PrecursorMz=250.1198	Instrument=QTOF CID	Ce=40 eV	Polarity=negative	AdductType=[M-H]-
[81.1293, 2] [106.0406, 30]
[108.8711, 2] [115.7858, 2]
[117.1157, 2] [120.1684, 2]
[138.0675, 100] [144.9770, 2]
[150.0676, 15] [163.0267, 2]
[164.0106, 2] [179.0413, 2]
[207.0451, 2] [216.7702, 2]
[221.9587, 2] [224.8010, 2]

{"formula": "C12H17N3O3", "smiles": "COc1cc(C)nc(N2CC(C)C(C(=O)O)C2)n1", "name": "1-(4-methoxy-6-methylpyrimidin-2-yl)-4-methylpyrrolidine-3-carboxylic acid"}
